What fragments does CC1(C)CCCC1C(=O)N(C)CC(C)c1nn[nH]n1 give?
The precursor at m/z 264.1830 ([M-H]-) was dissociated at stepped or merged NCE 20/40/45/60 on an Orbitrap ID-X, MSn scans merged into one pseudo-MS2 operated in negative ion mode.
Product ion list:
264.1830:51
154.1236:65
140.0942:64
112.0881:8
72.0454:8
42.0096:100
